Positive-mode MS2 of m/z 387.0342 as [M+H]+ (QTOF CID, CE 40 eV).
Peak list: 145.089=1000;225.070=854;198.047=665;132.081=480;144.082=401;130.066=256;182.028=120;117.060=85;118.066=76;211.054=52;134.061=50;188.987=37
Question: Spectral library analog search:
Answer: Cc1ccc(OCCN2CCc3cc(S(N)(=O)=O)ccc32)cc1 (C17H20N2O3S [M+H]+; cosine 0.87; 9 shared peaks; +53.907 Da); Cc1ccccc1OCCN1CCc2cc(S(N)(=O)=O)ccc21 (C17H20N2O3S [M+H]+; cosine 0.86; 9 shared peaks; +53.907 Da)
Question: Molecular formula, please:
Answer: C16H16Cl2N2O3S
Question: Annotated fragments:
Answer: 225.070 C10H13N2O2S+, 145.089 C10H11N+, 144.082 C10H10N+, 132.081 C9H10N+, 130.066 C9H8N+
Question: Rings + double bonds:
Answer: 9
Question: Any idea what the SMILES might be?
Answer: NS(=O)(=O)c1ccc2c(c1)CCN2CCOc1c(Cl)cccc1Cl
Question: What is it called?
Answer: 1-[2-(2,6-dichlorophenoxy)ethyl]-2,3-dihydro-1H-indole-5-sulfonamide
